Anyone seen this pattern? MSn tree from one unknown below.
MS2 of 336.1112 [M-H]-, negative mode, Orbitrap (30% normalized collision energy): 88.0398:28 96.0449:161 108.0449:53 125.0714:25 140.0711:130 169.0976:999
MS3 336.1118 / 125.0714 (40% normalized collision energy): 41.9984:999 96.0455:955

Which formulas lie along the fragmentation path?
C16H19ClN3O3-, minus C10H10ClNO2 gives C6H9N2O-
Give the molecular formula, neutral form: C16H20ClN3O3. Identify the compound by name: N-[(2-chlorophenyl)methyl]-2-methyl-3-oxo-1-oxa-4,8-diazaspiro[4.5]decane-8-carboxamide. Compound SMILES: c1ccc(Cl)c(CNC(=O)N2CCC3(CC2)NC(=O)C(C)O3)c1.
